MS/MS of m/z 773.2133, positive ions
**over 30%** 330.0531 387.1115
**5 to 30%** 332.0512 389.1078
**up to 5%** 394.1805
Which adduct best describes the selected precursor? [2M+H]+
MolecularFormula: C20H19ClN2O4
How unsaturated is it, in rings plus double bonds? 12
Identify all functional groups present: amide, benzene ring, aryl chloride
Resolved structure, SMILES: O=C(Cc1cc(Cl)c2c(c1)OCCO2)Nc1cccc(C(=O)NC2CC2)c1
Which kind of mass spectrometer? Bruker timsTOF Pro 2
Which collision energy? 20/40/60 eV combined
Collision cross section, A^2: 266.3
